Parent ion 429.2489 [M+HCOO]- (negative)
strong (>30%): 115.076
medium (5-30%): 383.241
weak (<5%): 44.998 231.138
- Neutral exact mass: 384.2512
- What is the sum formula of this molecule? C21H36O6
- Assign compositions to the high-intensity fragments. 115.076 C6H11O2-; 44.998 CHO2-
- Which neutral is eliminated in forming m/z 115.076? C16H26O6
- Assigned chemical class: Lipids and lipid-like molecules > Fatty Acyls > Fatty acid esters
- Give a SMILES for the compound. CCCCCC(=O)OC1C=C(CO)C(O)(CO)C2(C)C(O)CCC(C)(C)C12
- Name: Nanangenine G
- MS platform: Orbitrap ID-X
- Collision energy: NCE 15/20/60 merged
